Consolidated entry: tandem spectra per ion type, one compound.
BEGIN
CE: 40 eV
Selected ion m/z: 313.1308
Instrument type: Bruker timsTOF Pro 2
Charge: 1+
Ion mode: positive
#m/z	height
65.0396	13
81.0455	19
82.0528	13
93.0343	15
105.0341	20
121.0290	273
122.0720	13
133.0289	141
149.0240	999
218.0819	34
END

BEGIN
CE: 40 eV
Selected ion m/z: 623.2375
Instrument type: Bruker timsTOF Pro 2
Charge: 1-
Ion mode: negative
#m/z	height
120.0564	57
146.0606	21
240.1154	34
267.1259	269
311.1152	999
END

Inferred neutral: 312.1235 from 313.1308 as [M+H]+, 312.1224 from 623.2375 as [2M-H]-
Write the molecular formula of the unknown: C16H16N4O3. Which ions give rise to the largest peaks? from the [M+H]+ precursor, 218.0819 C12H12NO3+, 149.0240 C8H5O3+, 133.0289 C8H5O2+, 121.0290 C7H5O2+. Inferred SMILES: O=C(O)c1cccc(C(=O)N2CCN(c3cnccn3)CC2)c1. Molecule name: 3-[4-(pyrazin-2-yl)piperazine-1-carbonyl]benzoic acid.
